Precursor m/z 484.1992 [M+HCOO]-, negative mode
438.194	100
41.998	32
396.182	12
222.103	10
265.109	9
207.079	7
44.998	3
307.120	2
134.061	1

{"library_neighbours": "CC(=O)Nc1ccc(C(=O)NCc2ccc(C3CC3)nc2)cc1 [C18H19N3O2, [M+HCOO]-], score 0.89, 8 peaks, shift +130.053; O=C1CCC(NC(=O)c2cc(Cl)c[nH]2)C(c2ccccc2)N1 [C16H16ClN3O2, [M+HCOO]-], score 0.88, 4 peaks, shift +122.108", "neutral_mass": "439.2008", "formula": "C26H25N5O2", "fragments": "438.194 C26H24N5O2-, 396.182 C24H22N5O-, 265.109 C15H13N4O-, 222.103 C14H12N3-, 41.998 CNO-", "neutral_losses": "CH2O2 (formic acid from the adduct) to 438.194", "diagnostic_ions": "41.998 = cyanate", "rdbe": "17", "smiles": "CC(=O)N1CCC(NC(=O)c2cc(-c3ccccc3)nc3c2c(C)nn3C)c2ccccc21", "instrument": "Orbitrap ID-X", "collision_energy": "stepped or merged NCE 15/20/60"}
